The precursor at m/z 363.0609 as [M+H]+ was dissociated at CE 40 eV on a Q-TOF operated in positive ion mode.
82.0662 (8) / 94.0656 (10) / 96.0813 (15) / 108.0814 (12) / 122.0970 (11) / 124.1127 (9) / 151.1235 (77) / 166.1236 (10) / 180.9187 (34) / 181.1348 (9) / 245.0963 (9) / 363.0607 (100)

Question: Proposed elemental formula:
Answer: C14H19ClN2O3S2
Question: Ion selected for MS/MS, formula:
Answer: C14H20ClN2O3S2+
Question: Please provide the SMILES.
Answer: O=S(=O)(c1sccc1Cl)N1CC2(CCNCC2)C2COCC21
